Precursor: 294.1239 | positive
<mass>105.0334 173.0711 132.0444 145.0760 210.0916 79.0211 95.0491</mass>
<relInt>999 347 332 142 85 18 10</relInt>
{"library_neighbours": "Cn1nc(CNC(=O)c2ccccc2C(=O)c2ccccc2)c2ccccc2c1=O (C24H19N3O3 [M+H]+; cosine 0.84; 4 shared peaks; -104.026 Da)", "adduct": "[M+H]+", "candidate_formulas": "C10H20F4NO2P (-0.5 ppm), C17H15N3O2 (+0.7 ppm), C9H16F5N3O2 (+1.2 ppm), C12H18F3N3S (-2.5 ppm), C11H21Cl2N5 (-2.7 ppm); 15 CHNOPSFCl formulas within 5 ppm", "formula": "C17H15N3O2", "groups": "amide; benzene ring", "smiles": "Cc1noc(C(NC(=O)c2ccccc2)c2ccccc2)n1", "instrument": "Orbitrap ID-X", "collision_energy": "NCE 20%"}
